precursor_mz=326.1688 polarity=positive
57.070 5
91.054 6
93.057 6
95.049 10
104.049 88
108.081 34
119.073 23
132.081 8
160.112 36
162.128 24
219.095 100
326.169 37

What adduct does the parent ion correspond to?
[M+H]+
Formula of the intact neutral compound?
C19H23N3S
Which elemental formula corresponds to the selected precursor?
C19H24N3S+
Annotated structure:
N(C(=S)NN=C(CCCC)c1ccccc1)c1cccc(C)c1
MS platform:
Orbitrap ID-X
Collision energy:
merged NCE 20/30/60
